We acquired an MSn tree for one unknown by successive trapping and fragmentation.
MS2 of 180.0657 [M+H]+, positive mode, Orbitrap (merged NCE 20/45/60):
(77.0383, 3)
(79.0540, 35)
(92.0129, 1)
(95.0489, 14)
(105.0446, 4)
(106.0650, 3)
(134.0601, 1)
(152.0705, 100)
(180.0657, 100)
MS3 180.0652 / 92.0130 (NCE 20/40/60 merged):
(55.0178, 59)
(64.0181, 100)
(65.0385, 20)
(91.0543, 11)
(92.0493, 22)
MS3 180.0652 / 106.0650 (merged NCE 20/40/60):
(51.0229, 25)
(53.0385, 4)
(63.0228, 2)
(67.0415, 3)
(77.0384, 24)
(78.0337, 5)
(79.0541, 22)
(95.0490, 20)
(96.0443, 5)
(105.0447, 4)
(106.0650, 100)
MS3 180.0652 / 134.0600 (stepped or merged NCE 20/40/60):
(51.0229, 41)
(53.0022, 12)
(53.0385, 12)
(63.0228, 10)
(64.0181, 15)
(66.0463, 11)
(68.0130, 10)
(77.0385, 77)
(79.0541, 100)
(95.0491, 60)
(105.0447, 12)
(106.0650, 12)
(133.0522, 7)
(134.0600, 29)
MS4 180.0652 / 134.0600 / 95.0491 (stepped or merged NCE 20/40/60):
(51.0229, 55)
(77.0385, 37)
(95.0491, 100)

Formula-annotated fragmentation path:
C9H10NO3+, minus C4H8O2 gives C5H2NO+
C9H10NO3+, minus C2H2O3 gives C7H8N+
C9H10NO3+, minus CH2O2 gives C8H8NO+, minus C2HN gives C6H7O+
Formula	C9H9NO3
Smiles	OC(=O)c1cc2c(cn1)OCCC2
